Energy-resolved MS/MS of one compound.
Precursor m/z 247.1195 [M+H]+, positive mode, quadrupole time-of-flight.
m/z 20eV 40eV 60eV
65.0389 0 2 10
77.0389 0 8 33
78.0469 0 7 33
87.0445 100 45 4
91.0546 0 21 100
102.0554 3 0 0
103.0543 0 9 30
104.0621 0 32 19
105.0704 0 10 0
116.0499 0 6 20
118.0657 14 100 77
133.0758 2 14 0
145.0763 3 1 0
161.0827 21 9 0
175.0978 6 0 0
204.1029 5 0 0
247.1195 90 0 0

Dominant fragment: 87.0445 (C4H7O2+) at low energy, 91.0546 (C7H7+) at high energy.
Question: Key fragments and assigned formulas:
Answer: 161.0827 C8H9N4+; 91.0546 C7H7+; 87.0445 C4H7O2+; 78.0469 C6H6+; 77.0389 C6H5+
Question: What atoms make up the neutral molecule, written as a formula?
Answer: C12H14N4O2
Question: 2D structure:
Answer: COC(=O)CCn1nnc(-c2ccc(C)cc2)n1
